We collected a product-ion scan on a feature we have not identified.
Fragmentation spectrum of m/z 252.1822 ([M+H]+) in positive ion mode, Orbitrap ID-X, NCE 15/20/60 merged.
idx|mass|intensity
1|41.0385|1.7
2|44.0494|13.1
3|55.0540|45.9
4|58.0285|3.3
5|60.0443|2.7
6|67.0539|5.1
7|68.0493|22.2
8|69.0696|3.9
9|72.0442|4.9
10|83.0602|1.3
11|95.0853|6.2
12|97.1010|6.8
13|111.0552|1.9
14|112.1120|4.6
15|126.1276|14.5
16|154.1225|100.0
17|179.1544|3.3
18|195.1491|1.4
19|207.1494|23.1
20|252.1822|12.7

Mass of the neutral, [M+H]+ basis: 252.1822 - 1.0073 = 251.1749 Da
The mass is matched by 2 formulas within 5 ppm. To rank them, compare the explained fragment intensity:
C12H21N5O +1.2 ppm, 100%
C9H22FN5O2 -3.3 ppm, 49%
The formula C12H21N5O best accounts for the observed fragments, at +1.2 ppm and RDBE 5.
Major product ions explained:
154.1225 C9H16NO+, loss of C3H6N4
126.1276 C8H16N+, loss of C4H6N4O
97.1010 C7H13+, loss of C5H9N5O
95.0853 C7H11+, loss of C5H11N5O
72.0442 C3H6NO+, loss of C9H16N4
68.0493 C4H6N+, loss of C8H16N4O
67.0539 C5H7+, loss of C7H15N5O
55.0540 C4H7+, loss of C8H15N5O
44.0494 C2H6N+, loss of C10H16N4O
Assign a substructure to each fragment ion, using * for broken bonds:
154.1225 *CC(=O)NCC1CCCCC1
97.1010 *CC1CCCCC1
95.0853 *CC1CCCCC1
72.0442 *CNC(=O)C*
Everything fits NCc1cn(CC(=O)NCC2CCCCC2)nn1, a C12H21N5O molecule.
